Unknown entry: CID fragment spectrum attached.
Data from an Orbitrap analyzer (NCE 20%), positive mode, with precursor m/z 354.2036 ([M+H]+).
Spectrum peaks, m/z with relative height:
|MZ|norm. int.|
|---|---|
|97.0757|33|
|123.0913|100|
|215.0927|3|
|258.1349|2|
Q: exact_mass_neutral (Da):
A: 353.1964
Q: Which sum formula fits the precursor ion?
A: C18H24N7O+
Q: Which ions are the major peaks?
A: 123.0913 C7H11N2+; 97.0757 C5H9N2+
Q: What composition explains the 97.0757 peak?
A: C5H9N2+
Q: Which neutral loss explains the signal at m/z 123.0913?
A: C11H13N5O
Q: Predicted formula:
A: C18H23N7O
Q: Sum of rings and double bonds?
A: 11
Q: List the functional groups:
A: nitrile, urea, pyridine, piperazine, pyrazole
Q: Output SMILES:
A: Cc1c(C(C)NC(=O)N2CCN(c3ccc(C#N)cn3)CC2)cnn1C
Q: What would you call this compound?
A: 4-(5-cyanopyridin-2-yl)-N-[1-(1,5-dimethyl-1H-pyrazol-4-yl)ethyl]piperazine-1-carboxamide
